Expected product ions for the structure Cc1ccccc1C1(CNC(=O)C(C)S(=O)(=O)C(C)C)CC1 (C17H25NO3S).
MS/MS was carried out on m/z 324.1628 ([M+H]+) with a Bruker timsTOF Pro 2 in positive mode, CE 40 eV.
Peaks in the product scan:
above 30% of base peak:
117.0707 / 145.1020
5-30%:
91.0551 / 105.0708 / 115.0551 / 129.0707 / 130.0783 / 162.1284
